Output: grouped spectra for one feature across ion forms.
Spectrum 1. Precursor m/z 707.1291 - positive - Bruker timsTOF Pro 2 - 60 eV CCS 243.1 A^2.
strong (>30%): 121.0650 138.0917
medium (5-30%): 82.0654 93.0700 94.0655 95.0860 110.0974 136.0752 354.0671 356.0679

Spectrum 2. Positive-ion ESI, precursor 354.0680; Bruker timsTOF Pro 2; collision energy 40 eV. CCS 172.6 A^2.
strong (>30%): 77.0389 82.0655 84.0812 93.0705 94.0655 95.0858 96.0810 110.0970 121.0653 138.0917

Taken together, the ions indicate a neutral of 353.0609 from 707.1291 as [2M+H]+; 353.0607 from 354.0680 as [M+H]+.
Q: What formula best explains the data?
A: C15H16ClN3O3S
Q: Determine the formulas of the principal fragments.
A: from the [2M+H]+ precursor, 138.0917 C8H12NO+; 121.0650 C8H9O+; 110.0974 C7H12N+; 95.0860 C7H11+; 93.0700 C7H9+
Q: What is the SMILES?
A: c1(C#N)c(Cl)cccc1S(=O)(=O)NC1CCC(=O)NC12CCC2
Q: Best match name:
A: 3-chloro-2-cyano-N-{6-oxo-5-azaspiro[3.5]nonan-9-yl}benzene-1-sulfonamide
